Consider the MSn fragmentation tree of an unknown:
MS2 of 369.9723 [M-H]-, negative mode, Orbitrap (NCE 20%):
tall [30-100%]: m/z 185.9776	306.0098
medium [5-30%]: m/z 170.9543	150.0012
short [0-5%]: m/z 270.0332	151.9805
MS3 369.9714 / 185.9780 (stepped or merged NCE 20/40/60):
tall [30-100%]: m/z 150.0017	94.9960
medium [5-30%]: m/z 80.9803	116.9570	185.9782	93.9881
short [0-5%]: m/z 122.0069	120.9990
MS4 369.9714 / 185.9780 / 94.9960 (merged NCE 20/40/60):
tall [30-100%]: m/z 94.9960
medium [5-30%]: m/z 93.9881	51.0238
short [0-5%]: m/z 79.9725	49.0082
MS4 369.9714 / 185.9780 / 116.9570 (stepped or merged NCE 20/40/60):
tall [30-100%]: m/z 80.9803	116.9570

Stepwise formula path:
C13H9ClN3O4S2-, minus C6H4N2O3S gives C7H5ClNOS-, minus C3H3NO gives C4H2ClS-
Formula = C13H10ClN3O4S2
Smiles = CN1C(C(=O)Nc2ccccn2)=C(O)c2sc(Cl)cc2S1(=O)=O
Name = Lornoxicam
